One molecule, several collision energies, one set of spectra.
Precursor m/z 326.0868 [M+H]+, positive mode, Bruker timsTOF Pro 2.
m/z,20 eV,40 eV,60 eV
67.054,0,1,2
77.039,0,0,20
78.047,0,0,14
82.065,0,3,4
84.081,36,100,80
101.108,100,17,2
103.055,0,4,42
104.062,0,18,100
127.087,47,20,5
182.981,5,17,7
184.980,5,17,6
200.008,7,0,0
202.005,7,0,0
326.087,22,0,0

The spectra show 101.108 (C5H13N2+) as the strongest signal at low energy, with 104.062 (C8H8+) taking its place at high energy.
{"fragments": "182.981 C8H8Br+, 127.087 C6H11N2O+, 104.062 C8H8+, 103.055 C8H7+, 101.108 C5H13N2+, 84.081 C5H10N+, 78.047 C6H6+, 77.039 C6H5+", "formula": "C14H20BrN3O", "smiles": "CC(NC(=O)NC1CCNCC1)c1ccccc1Br"}
